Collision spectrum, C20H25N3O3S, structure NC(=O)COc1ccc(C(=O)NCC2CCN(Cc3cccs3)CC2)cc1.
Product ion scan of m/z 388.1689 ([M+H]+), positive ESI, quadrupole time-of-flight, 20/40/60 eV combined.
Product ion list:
[97.0113, 1.00] | [121.0288, 0.08] | [178.0506, 0.07] | [290.1508, 0.04] | [388.1698, 0.54]
CCS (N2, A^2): 199.9
